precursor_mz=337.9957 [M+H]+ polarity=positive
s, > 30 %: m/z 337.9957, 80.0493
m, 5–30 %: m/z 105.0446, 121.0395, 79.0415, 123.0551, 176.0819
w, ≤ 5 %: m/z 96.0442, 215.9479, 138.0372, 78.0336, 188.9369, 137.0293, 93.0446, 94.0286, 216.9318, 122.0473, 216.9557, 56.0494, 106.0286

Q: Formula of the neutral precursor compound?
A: C13H12BrN3OS
Q: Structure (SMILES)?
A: CCC(=NNC(=O)c1cccnc1)c1ccc(Br)s1
Q: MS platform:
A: Orbitrap ID-X
Q: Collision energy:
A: stepped or merged NCE 20/45/60
